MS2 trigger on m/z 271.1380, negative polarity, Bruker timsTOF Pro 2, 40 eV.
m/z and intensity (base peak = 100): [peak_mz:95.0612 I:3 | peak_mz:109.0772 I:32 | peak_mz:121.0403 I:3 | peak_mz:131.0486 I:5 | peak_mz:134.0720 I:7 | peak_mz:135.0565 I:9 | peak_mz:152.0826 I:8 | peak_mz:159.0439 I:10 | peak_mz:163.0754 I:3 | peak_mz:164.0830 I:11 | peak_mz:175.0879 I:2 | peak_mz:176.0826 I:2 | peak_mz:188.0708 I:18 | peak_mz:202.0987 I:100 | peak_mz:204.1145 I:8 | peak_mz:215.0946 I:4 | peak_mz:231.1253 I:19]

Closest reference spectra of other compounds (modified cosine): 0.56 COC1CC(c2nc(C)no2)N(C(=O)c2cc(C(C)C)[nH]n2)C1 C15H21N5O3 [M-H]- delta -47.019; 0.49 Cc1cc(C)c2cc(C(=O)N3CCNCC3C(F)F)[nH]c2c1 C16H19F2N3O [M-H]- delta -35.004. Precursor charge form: [M-H]-. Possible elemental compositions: C14H22ClFN2 (-1.0 ppm), C12H18F2N4O (+1.5 ppm), C15H17FN4 (+5.7 ppm), C12H21FN4S (-6.7 ppm); 10 CHNOPSFCl formulas within 10 ppm. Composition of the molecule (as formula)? C12H18F2N4O. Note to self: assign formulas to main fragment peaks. 231.1253 C12H15N4O-; 202.0987 C11H12N3O-; 188.0708 C9H8N4O-; 164.0830 C8H10N3O-; 159.0439 C8H5N3O-; 152.0826 C7H10N3O-; 135.0565 C7H7N2O-; 109.0772 C6H9N2-. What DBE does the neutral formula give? 5. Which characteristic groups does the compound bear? amide, secondary amine, piperidine, pyrazole. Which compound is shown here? N-(4,4-difluoropiperidin-3-yl)-5-(propan-2-yl)-1H-pyrazole-3-carboxamide. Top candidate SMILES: CC(C)c1cc(C(=O)NC2CNCCC2(F)F)n[nH]1.
